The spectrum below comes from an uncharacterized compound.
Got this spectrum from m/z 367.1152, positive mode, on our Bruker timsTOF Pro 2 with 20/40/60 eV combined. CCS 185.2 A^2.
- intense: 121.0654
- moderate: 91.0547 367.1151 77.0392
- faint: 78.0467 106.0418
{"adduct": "[M+H]+", "formula": "C17H22N2O3S2", "smiles": "CCN(CC)S(=O)(=O)c1ccc(SCc2cccc(OC)c2)nc1"}
